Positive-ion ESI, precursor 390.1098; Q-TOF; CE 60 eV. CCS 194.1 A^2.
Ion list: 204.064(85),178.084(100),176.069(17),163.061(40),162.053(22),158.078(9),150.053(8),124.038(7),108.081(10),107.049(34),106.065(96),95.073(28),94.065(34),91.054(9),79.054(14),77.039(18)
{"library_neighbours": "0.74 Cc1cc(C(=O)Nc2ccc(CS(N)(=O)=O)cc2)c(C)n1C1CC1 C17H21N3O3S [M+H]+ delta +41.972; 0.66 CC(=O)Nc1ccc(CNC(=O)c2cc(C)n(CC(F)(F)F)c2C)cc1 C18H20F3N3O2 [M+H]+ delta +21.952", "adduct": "[M+H]+", "neutral_mass": "389.1021", "candidate_formulas": "C14H12F5N7O (+0.4 ppm), C16H18F3N3O3S (+1.1 ppm), C15H20ClF4NO4 (+2.1 ppm), C14H22ClF2NO7 (-7.1 ppm); 154 CHNOPSFCl formulas within 10 ppm", "formula": "C16H18F3N3O3S", "rdbe": "8", "smiles": "Cc1cc(C(=O)NCc2ccc(S(N)(=O)=O)cc2)c(C)n1CC(F)(F)F", "name": "2,5-dimethyl-N-[(4-sulfamoylphenyl)methyl]-1-(2,2,2-trifluoroethyl)-1H-pyrrole-3-carboxamide"}
